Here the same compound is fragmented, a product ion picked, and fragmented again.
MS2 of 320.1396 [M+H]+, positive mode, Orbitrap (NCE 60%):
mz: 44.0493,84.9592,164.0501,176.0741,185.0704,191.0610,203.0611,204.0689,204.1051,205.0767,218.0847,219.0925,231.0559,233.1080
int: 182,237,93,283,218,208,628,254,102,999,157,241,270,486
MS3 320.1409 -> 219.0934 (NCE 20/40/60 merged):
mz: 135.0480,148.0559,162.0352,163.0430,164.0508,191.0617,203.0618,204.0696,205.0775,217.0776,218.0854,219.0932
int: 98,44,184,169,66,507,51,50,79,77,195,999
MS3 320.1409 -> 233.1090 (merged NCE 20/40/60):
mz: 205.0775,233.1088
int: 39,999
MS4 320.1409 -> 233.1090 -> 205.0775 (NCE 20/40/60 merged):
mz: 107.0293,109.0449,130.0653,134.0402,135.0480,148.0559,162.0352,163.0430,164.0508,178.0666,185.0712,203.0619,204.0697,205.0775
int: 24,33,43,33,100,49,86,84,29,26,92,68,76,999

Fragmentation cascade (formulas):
C16H19FN3O3+ -(C4H7NO2)-> C12H12FN2O+
C16H19FN3O3+ -(C3H5NO2)-> C13H14FN2O+ -(C2H4)-> C11H10FN2O+
Which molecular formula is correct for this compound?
C16H18FN3O3
Chemotaxonomic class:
Quinolines and derivatives / Quinoline carboxylic acids
Predicted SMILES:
C1CN(c2cc3c(cc2F)c(=O)c(C(=O)O)cn3CC)CCN1
Known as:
norfloxacin
